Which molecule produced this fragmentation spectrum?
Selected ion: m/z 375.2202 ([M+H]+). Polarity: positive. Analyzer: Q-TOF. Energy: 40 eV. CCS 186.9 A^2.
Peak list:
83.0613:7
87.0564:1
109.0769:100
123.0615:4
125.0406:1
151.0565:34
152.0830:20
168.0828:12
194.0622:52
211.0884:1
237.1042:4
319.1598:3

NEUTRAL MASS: 374.2118
PRECURSOR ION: C20H28FN4O2+
FRAGMENTS: 194.0622 C10H9FNO2+, 168.0828 C9H11FNO+, 151.0565 C9H8FO+, 123.0615 C8H8F+, 83.0613 C4H7N2+
FORMULA: C20H27FN4O2
RDBE: 9
GROUPS: urea; benzene ring; pyrazole; aryl fluoride
SMILES: Cc1nn(C(C)(C)C)cc1C(C)NC(=O)N1CCOc2cccc(F)c2C1
